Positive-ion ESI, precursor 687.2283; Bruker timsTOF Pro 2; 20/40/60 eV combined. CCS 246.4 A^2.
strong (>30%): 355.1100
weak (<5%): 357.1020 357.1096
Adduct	[2M+Na]+
Formula	C17H20N2O3S
